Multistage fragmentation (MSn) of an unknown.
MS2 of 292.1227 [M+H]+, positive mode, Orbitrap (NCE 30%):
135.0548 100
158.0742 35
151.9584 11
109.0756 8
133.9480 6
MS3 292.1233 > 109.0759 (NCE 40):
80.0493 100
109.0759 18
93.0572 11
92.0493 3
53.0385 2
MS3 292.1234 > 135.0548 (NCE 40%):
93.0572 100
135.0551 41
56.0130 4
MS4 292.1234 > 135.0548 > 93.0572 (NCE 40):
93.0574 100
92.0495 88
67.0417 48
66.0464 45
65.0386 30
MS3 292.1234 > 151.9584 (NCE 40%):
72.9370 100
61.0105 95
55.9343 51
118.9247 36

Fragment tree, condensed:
C13H18N5OS+ -(C7H9N3OS)-> C6H9N2+
C13H18N5OS+ -(C6H11N3S)-> C7H7N2O+ -(CNO)-> C6H7N+
Formula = C13H17N5OS
Smiles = CC(C)(C)c1nsc(NC(=O)NCc2cccnc2)n1
